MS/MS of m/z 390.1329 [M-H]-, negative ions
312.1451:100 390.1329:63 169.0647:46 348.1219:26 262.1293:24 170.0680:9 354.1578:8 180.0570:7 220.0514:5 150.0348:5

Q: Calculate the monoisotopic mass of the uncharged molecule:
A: 391.1411
Q: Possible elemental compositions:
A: C27H21NS (+1.8 ppm), C18H22ClN5O3 (-2.4 ppm), C21H23F2NO2S (-4.0 ppm), C12H25F3N5O2PS (-4.3 ppm), C19H17F4N5 (-4.7 ppm); 62 CHNOPSFCl formulas within 5 ppm
Q: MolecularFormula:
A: C18H22ClN5O3
Q: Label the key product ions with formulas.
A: 354.1578 C18H20N5O3-; 348.1219 C16H19ClN5O2-; 312.1451 C16H18N5O2-; 180.0570 C11H6N3-
Q: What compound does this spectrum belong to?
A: N-[2-(2-chlorophenyl)-4-[4-(2-hydroxyethyl)piperazine-1-carbonyl]pyrazol-3-yl]acetamide
Q: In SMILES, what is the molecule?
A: CC(=O)Nc1c(C(=O)N2CCN(CCO)CC2)cnn1-c1ccccc1Cl
Q: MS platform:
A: Orbitrap ID-X
Q: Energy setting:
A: NCE 30%
